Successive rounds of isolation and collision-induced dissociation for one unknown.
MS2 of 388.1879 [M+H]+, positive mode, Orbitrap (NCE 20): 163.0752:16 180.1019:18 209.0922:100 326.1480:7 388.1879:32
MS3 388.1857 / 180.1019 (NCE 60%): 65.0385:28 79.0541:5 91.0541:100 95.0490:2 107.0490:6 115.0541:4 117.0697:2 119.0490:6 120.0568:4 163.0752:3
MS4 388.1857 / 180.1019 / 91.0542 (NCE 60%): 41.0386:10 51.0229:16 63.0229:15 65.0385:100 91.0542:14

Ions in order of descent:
C20H26N3O5+, minus C10H12N2O3 gives C10H14NO2+, minus C3H7NO2 gives C7H7+
formula	C20H25N3O5
smiles	O=C(CCN1C(=O)NC2(CCCC2)C1=O)NCCc1ccc2c(c1)OCCO2
